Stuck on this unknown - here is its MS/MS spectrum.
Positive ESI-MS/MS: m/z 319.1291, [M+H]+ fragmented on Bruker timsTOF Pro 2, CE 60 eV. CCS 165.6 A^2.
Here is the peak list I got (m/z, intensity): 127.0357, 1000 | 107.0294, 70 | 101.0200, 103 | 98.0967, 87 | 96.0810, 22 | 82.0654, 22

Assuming [M+H]+, subtracting the adduct gives 319.1291 - 1.0073 = 318.1218 Da for the neutral.
With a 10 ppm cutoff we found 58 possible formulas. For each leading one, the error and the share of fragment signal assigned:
C12H14F4N6 +0.7 ppm, 100%
C14H20F2N2O2S +1.5 ppm, 100%
C9H15FN8O4 +5.6 ppm, 100%
Coverage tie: C14H20F2N2O2S and C12H14F4N6. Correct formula C14H20F2N2O2S, mass error +1.5 ppm, RDBE 5.
Product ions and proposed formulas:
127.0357 C7H5F2+, loss of C7H16N2O2S
107.0294 C7H4F+, loss of C7H17FN2O2S
98.0967 C6H12N+, loss of C8H9F2NO2S
Best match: N-[(2,4-difluorophenyl)methyl]-1-methanesulfonyl-3-methylpiperidin-4-amine (C14H20F2N2O2S), SMILES CC1CN(S(C)(=O)=O)CCC1NCc1ccc(F)cc1F
